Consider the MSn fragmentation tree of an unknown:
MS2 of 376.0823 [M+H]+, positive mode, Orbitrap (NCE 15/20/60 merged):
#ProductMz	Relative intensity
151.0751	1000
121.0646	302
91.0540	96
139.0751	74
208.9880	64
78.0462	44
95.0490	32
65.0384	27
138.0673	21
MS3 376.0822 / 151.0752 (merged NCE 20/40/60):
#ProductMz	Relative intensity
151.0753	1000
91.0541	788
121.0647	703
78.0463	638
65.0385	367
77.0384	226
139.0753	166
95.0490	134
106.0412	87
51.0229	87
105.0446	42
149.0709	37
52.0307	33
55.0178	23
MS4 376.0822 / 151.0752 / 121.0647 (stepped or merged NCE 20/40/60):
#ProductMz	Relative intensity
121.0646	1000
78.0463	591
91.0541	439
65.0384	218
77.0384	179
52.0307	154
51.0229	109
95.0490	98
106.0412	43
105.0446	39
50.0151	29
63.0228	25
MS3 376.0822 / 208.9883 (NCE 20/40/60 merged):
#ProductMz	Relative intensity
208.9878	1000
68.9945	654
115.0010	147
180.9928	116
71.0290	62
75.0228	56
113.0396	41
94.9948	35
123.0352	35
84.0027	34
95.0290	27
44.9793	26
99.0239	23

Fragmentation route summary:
C16H17F3NO4S+, minus C7H6F3NO2S gives C9H11O2+, minus CH2O gives C8H9O+
C16H17F3NO4S+, minus C9H13NO2 gives C7H4F3O2S+
Elemental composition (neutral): C16H16F3NO4S
Compound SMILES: COc1ccc(CN[S+]([O-])c2ccc(OC(F)(F)F)cc2)c(OC)c1
